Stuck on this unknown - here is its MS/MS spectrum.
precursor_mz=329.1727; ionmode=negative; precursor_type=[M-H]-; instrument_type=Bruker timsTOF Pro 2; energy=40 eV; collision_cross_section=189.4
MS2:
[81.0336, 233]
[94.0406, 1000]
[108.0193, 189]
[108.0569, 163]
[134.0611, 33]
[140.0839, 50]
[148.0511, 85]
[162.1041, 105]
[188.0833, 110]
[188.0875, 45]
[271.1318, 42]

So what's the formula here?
C16H22N6O2
Best-matching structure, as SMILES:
COCCn1ccc(NC(=O)C2CCN(c3cnccn3)CC2)n1
